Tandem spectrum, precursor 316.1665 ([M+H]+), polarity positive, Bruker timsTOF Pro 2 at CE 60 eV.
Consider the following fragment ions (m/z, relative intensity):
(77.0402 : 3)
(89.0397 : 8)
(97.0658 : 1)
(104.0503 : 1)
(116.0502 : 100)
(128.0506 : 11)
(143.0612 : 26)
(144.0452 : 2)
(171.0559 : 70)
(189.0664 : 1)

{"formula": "C17H21N3O3", "smiles": "c1cccc(-c2nc(C(=O)NCC3(OC)CCOCC3)c[nH]2)c1"}
